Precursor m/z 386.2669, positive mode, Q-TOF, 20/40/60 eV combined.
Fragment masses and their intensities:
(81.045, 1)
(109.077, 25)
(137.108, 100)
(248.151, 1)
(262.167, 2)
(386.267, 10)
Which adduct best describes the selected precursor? [M+H]+. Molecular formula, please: C20H31N7O. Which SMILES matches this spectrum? CCc1c(CNC2CCN(c3nc(C(=O)NC)nc(C)c3C)C2)cnn1CC. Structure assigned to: 4-[(3R)-3-{[(1,5-diethyl-1H-pyrazol-4-yl)methyl]amino}pyrrolidin-1-yl]-N,5,6-trimethylpyrimidine-2-carboxamide.
